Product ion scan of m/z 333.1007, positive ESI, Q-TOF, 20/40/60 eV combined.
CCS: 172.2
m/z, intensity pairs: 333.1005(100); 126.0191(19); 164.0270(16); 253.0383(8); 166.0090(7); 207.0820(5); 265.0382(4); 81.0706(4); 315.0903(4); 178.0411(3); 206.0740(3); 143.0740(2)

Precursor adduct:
[M+H]+
Formula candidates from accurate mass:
C17H17ClN2O3 (+2.0 ppm), C15H16N4O3S (-2.7 ppm), C10H13F5N4O3 (+8.0 ppm); 81 CHNOPSFCl formulas within 10 ppm
Candidate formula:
C17H17ClN2O3
Annotated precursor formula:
C17H18ClN2O3+
Which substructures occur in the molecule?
amide; methoxy; benzene ring; aryl chloride
What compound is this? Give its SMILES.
c1c(OC)noc1C(=O)N1CC2(CCCC2)c2cccc(Cl)c21
